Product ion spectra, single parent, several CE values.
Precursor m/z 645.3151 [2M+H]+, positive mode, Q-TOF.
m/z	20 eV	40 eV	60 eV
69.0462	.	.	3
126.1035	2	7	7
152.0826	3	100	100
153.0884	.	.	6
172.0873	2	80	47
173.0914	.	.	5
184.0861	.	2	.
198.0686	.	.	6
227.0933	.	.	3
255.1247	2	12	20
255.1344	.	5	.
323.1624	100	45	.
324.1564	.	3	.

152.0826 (C7H10N3O+) becomes the base peak at high energy, while 323.1624 (C17H19N6O+) holds that role at low energy.
{"fragments": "323.1624 C17H19N6O+; 255.1247 C14H15N4O+; 172.0873 C10H10N3+; 152.0826 C7H10N3O+", "formula": "C17H18N6O", "smiles": "n1ccn(CCCNC(=O)Nc2ccc(-c3ccccc3)nn2)c1"}
